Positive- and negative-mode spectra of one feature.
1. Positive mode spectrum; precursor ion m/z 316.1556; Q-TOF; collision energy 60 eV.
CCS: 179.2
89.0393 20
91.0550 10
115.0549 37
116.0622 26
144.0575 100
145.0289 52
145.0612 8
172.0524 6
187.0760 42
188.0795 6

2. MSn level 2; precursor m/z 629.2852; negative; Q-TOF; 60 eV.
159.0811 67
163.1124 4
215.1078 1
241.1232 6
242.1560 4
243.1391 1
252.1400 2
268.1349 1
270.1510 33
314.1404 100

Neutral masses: 315.1483 from 316.1556 as [M+H]+; 315.1462 from 629.2852 as [2M-H]-.
formula: C18H21NO4
fragments: from the [2M-H]- precursor, 314.1404 C18H20NO4-; 270.1510 C17H20NO2-; 242.1560 C16H20NO-; 241.1232 C16H17O2-; 159.0811 C11H11O-
smiles: CC(C)c1ccc2occ(C(=O)N3CCC(C(=O)O)CC3)c2c1
